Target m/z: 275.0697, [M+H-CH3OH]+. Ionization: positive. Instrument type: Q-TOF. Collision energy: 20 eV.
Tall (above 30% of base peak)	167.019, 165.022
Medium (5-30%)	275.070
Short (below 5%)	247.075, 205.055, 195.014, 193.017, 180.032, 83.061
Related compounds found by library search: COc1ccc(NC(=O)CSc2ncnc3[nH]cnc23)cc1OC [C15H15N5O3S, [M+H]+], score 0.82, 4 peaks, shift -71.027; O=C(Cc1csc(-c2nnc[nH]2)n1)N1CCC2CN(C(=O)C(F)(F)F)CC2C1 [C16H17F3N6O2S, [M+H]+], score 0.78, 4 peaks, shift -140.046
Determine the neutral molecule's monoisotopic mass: 306.0884
Which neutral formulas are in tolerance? C14H15ClN4O2 (+0.9 ppm), C14H17F3O2S (-4.9 ppm), C12H11F5N4 (-5.7 ppm), C17H19FS2 (-8.4 ppm), C20H12F2O (+9.9 ppm); 67 CHNOPSFCl formulas within 10 ppm
Molecular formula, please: C14H15ClN4O2
Interpreted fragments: 165.022 C8H6ClN2+
Structure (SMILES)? c1(Cc2c[nH]c3nccc(Cl)c23)nc(C(C)(C)OC)no1
